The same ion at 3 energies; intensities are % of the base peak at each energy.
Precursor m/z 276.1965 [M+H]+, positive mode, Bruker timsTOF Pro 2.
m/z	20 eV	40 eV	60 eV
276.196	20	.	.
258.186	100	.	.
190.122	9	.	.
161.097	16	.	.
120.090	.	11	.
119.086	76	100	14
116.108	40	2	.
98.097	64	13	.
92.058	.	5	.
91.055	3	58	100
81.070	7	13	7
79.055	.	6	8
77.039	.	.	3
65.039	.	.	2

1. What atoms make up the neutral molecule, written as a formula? C17H25NO2
2. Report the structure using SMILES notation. CC(C)(CC(=O)NCC1CCCC1O)c1ccccc1
3. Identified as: N-{[(1R,2S)-2-hydroxycyclopentyl]methyl}-3-methyl-3-phenylbutanamide
